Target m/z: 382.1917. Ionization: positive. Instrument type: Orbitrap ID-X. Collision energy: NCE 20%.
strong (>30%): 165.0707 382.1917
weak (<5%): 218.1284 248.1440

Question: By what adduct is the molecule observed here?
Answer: [M+H]+
Question: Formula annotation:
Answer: C22H24FN3O2
Question: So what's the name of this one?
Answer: Benperidol
Question: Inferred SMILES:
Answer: O=C(CCCN1CCC(n2c(=O)[nH]c3ccccc32)CC1)c1ccc(F)cc1
